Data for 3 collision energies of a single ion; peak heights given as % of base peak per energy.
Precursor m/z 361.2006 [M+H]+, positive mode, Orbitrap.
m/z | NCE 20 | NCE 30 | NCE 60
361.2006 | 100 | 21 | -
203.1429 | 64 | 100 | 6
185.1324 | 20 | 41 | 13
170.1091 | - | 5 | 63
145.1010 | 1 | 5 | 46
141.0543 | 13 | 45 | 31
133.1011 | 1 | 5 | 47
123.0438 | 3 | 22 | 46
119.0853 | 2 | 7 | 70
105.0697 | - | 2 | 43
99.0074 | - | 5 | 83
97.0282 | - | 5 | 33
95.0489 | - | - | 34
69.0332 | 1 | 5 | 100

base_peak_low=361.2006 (C21H29O5+); base_peak_high=69.0332 (C4H5O+)
Neutral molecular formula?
C21H28O5
State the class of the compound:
Naphthopyrans
Molecular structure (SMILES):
CC1CC(=O)C2=C(O1)OC1(C)CCC3C(C)(C)C4OC4C(=O)C3(C)C1C2
